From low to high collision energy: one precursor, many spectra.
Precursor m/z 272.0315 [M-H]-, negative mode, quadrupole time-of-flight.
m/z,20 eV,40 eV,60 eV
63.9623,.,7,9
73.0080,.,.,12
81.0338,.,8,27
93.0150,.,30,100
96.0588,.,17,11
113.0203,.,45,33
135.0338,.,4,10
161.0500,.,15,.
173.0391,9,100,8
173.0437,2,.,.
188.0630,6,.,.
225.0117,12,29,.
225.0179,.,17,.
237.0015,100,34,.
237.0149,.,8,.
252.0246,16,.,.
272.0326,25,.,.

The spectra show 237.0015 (C9H4FN3O2S-) as the strongest signal at low energy, with 93.0150 (C6H2F-) taking its place at high energy.
Based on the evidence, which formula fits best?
C10H9F2N3O2S
Structure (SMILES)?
Cn1ccc(NS(=O)(=O)c2ccc(F)cc2F)n1
